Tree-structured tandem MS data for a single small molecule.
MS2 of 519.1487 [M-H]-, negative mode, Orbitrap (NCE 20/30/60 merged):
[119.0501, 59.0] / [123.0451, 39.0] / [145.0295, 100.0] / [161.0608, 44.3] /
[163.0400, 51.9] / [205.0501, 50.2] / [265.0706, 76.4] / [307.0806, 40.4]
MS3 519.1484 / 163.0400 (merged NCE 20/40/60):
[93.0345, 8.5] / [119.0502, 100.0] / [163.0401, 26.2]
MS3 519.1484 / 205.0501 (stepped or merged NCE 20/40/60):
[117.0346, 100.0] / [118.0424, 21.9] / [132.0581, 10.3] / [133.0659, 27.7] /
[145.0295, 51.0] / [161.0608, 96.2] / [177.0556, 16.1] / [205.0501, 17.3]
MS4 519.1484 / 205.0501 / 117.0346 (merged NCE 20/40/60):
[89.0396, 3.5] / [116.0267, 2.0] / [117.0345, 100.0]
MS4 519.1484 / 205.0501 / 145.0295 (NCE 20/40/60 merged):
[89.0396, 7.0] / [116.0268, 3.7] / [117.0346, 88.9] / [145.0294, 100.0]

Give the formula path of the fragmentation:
C25H27O12-, minus C16H20O9 gives C9H7O3-
C25H27O12-, minus C14H18O8 gives C11H9O4-, minus C3H4O3 gives C8H5O-
C25H27O12-, minus C14H18O8 gives C11H9O4-, minus C2H4O2 gives C9H5O2-
formula: C25H28O12
smiles: C=C1C(O)CC2C(C(=O)O)=COC(OC3OC(COC(=O)C=Cc4ccc(O)cc4)C(O)C(O)C3O)C12
